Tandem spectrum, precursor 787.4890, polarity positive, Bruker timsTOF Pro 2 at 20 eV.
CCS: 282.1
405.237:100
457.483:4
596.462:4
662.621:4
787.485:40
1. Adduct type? [2M+Na]+
2. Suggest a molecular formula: C21H30N6O
3. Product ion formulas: 405.237 C21H30N6NaO+
